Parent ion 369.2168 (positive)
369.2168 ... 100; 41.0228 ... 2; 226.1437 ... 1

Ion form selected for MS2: [M+H]+
Suggest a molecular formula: C22H28N2O3
Precursor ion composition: C22H29N2O3+
Best-matching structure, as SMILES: CCC1CN2CCc3c([nH]c4ccccc34)C2CC1C(=COC)C(=O)OC
Compound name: Hirsutine
Instrument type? Orbitrap ID-X
CE: NCE 20%
